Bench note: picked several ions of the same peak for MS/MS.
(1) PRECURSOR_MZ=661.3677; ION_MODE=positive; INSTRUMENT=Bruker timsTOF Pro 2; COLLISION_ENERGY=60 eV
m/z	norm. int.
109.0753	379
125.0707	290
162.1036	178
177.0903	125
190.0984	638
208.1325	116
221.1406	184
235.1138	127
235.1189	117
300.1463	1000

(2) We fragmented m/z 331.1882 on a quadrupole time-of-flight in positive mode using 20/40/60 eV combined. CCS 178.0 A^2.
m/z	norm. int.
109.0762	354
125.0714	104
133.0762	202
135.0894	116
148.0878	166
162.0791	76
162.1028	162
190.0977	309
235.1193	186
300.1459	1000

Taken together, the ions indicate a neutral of 330.1802 from 661.3677 as [2M+H]+; 330.1809 from 331.1882 as [M+H]+.
Q: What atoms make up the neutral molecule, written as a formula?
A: C16H22N6O2
Q: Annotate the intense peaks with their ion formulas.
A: from the [M+H]+ precursor, 300.1459 C15H18N5O2+; 235.1193 C11H15N4O2+; 190.0977 C10H12N3O+; 133.0762 C8H9N2+; 109.0762 C6H9N2+
Q: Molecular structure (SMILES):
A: Cc1c(C2C(NCc3nc(C4CC4)no3)CC(=O)N2C)cnn1C
